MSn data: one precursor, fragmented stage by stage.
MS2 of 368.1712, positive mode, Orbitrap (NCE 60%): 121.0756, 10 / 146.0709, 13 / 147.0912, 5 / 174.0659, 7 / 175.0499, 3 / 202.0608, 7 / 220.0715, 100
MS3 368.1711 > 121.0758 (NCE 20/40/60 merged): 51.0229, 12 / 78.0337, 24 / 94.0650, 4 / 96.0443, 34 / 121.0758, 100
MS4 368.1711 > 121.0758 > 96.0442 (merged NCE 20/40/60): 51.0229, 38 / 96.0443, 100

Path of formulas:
C19H22N5O3+ -(C12H13N3O3)-> C7H9N2+
- Determine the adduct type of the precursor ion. [M+H]+
- Determine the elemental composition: C19H21N5O3
- Canonical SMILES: CCOC(=O)c1c(C)oc2ncnc(N3CCN(c4ccccn4)CC3)c12
- Identify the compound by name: ETHYL 6-METHYL-4-[4-(PYRIDIN-2-YL)PIPERAZIN-1-YL]FURO[2,3-D]PYRIMIDINE-5-CARBOXYLATE
